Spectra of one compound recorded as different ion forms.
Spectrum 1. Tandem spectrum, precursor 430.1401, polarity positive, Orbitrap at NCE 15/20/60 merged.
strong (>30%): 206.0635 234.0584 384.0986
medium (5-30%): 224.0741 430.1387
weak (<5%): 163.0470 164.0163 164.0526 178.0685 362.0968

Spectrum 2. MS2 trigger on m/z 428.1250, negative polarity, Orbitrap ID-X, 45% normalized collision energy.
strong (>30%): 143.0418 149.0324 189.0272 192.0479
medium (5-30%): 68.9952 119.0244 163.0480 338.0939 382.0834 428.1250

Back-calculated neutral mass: 429.1328 from 430.1401 as [M+H]+; 429.1323 from 428.1250 as [M-H]-.
What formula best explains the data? C19H22F3N3O3S
Annotate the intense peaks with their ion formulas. from the [M-H]- precursor, 382.0834 C17H15F3N3O2S-, 163.0480 C6H6F3N2-, 149.0324 C5H4F3N2-, 143.0418 C6H5F2N2-, 119.0244 C6H3N2O-
Propose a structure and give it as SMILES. CCOC(=O)c1c(NC(=O)Cn2nc(C(F)(F)F)cc2C)sc2c1CCC(C)C2
